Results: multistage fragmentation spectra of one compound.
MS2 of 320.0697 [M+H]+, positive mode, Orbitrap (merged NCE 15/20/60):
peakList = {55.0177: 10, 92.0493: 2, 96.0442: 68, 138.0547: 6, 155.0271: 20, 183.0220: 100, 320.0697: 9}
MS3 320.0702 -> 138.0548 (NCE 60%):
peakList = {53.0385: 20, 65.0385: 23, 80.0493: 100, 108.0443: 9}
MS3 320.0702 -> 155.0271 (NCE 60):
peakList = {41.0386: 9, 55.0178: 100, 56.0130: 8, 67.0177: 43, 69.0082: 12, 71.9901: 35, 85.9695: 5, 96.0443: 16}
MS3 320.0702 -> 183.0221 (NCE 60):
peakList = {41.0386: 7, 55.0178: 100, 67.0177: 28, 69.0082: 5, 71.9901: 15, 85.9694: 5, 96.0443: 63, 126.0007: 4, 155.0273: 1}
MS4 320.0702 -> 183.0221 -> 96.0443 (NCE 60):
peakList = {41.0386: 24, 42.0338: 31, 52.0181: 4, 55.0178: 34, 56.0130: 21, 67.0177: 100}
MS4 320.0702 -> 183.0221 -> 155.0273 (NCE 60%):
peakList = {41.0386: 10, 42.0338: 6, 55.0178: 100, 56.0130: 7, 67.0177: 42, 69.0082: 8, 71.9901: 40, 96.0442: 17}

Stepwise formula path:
C14H14N3O4S+ -(C7H6N2O2S)-> C7H8NO2+
C14H14N3O4S+ -(C8H7NO3)-> C6H7N2OS+
C14H14N3O4S+ -(C7H7NO2)-> C7H7N2O2S+ -(C2HNOS)-> C5H6NO+
C14H14N3O4S+ -(C7H7NO2)-> C7H7N2O2S+ -(CO)-> C6H7N2OS+
Formula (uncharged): C14H13N3O4S. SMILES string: Cc1cc(=O)nc(SCC(=O)Nc2ccc3c(c2)OCO3)[nH]1.
